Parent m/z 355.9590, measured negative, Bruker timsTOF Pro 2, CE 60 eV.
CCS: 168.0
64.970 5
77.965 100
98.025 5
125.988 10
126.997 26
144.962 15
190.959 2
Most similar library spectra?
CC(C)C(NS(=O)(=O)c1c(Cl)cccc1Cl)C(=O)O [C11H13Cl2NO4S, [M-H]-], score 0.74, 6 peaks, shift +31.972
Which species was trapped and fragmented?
[M-H]-
Mass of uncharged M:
356.9663
Formulas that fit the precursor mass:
C11H13Cl2NO4S2 (-0.1 ppm), C10H2ClF2N7O2S (+4.3 ppm), C13H7Cl2FN3O2P (+7.2 ppm); 104 CHNOPSFCl formulas within 10 ppm
Molecular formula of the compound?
C11H13Cl2NO4S2
What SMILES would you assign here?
CSCCC(NS(=O)(=O)c1c(Cl)cccc1Cl)C(=O)O
Q: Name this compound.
2-(2,6-dichlorobenzenesulfonamido)-4-(methylsulfanyl)butanoic acid
